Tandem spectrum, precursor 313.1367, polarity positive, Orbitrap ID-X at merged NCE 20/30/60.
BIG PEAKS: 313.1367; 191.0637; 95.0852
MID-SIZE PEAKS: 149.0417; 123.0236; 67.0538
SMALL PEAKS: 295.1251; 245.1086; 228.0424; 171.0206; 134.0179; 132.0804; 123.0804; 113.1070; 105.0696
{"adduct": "[M+H]+", "formula": "C18H20N2OS", "smiles": "Cc1sc(NC(=O)C2CC3CCC2C3)nc1-c1ccccc1"}
